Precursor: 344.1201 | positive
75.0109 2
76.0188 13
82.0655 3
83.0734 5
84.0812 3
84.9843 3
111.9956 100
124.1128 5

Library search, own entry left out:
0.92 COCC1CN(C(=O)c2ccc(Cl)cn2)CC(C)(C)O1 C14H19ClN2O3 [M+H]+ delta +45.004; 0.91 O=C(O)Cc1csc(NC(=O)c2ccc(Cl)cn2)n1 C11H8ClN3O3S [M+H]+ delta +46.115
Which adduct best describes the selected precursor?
[M+H]+
From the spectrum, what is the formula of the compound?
C15H22ClN3O2S
Molecular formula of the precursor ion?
C15H23ClN3O2S+
Record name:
1'-[(5-chloropyridin-3-yl)sulfonyl]-1,3'-bipiperidine
Elucidated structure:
O=S(=O)(c1cncc(Cl)c1)N1CCCC(N2CCCCC2)C1
Which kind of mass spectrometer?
Bruker timsTOF Pro 2
Collision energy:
60 eV
CCS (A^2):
175.9
